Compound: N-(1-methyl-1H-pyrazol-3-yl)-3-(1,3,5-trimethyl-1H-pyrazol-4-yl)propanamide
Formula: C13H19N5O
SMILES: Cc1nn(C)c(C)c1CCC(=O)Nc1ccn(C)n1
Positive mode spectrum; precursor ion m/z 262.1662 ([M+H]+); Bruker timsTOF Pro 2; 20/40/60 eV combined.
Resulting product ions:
123.092 100 "C7H11N2+"; 165.103 17 "C9H13N2O+"; 262.167 15 "C13H20N5O+"; 98.072 10 "C4H8N3+"; 111.092 2 "C6H11N2+"
CCS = 162.7
